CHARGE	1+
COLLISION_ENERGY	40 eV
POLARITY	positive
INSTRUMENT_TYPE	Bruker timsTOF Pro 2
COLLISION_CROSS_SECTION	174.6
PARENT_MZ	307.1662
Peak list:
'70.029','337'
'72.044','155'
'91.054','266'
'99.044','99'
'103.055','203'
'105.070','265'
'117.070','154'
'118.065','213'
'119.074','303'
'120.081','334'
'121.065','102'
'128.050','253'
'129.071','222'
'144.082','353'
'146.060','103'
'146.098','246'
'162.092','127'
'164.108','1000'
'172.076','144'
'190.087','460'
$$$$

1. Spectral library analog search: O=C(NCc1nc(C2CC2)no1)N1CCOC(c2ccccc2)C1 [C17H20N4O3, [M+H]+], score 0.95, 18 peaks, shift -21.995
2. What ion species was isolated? [M+H]+
3. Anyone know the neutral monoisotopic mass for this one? 306.1580
4. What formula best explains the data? C16H22N2O4
5. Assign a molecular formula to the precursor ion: C16H23N2O4+
6. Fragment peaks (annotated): 190.087 C11H12NO2+; 164.108 C10H14NO+; 144.082 C10H10N+; 120.081 C8H10N+; 70.029 C3H4NO+
7. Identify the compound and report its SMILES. O=C(NCC1COCCO1)N1CCOC(c2ccccc2)C1
8. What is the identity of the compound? N-[(1,4-dioxan-2-yl)methyl]-2-phenylmorpholine-4-carboxamide
